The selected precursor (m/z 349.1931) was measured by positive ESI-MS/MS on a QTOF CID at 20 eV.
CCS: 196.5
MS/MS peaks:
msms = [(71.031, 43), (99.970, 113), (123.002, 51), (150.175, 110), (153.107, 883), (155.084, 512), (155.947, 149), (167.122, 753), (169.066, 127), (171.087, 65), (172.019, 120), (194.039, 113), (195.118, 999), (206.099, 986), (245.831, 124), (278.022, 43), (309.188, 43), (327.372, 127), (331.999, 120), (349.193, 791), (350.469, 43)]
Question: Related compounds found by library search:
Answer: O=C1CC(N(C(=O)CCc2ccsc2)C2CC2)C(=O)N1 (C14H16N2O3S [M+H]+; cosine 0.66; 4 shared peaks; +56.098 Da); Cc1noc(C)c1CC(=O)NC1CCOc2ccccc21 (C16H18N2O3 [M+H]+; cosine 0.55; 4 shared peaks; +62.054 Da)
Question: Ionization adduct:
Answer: [M+H]+
Question: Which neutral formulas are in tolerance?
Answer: C14H29ClN6S (-1.4 ppm), C19H25FN2O3 (+2.6 ppm), C14H26ClFN6O (+5.0 ppm), C19H25F5 (-5.2 ppm); 41 CHNOPSFCl formulas within 10 ppm
Question: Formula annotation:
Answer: C19H25FN2O3
Question: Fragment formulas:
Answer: 206.099 C12H13FNO+, 195.118 C12H16FO+, 167.122 C11H16F+, 155.084 C12H11+, 153.107 C10H14F+
Question: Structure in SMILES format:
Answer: O=C1CC(N(C(=O)CC23CC4CC(CC(F)(C4)C2)C3)C2CC2)C(=O)N1
